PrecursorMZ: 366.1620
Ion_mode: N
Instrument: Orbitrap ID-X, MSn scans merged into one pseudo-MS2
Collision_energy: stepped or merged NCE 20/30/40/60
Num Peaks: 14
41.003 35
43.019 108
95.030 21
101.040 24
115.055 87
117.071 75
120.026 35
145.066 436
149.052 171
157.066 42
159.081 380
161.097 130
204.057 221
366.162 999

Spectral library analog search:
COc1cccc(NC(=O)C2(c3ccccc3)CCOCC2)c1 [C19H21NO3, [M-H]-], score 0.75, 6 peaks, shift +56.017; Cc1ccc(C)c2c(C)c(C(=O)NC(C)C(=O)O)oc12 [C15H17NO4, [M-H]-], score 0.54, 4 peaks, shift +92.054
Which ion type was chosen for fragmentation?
[M-H]-
Neutral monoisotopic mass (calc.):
367.1696
Suggest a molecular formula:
C21H22FN3O2
Proposed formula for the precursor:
C21H21FN3O2-
Peak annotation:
159.081 C11H11O-; 149.052 C8H6FN2-; 145.066 C10H9O-
Molecular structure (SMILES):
Cn1c(CNC(=O)C2(c3ccccc3)CCOCC2)nc2cc(F)ccc21
